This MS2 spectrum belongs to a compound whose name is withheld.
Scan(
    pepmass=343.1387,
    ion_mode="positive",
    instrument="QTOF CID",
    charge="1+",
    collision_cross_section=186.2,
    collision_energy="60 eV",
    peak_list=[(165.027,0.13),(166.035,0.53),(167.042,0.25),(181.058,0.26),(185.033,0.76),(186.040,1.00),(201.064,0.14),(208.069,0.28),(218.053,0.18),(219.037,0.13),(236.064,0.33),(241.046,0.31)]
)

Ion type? [M+H]+. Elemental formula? C15H17F3N4O2. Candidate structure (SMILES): CC(C)NC(=O)C(C)NC(=O)c1ccc2nc(C(F)(F)F)cn2c1.
